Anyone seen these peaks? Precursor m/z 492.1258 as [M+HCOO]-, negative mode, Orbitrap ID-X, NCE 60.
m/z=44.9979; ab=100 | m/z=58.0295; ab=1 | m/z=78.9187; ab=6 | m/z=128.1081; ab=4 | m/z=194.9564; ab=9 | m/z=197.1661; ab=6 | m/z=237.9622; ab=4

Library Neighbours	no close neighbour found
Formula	C20H26BrN5O2
Precursor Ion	C21H27BrN5O4-
Fragments	197.1661 C11H21N2O-, 128.1081 C7H14NO-, 78.9187 Br-
Smiles	CCCC(C)NC(=O)C1CCCN(C(=O)c2ccc(Br)cc2-n2cncn2)C1
